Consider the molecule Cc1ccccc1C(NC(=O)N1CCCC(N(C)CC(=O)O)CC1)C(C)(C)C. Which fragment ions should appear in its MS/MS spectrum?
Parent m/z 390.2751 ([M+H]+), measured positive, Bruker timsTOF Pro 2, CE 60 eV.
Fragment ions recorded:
69.070(4) | 77.039(5) | 79.054(7) | 81.070(4) | 91.054(7) | 96.081(5) | 98.097(100) | 103.054(6) | 105.070(89) | 117.070(6) | 119.086(36) | 124.076(3) | 141.103(5)
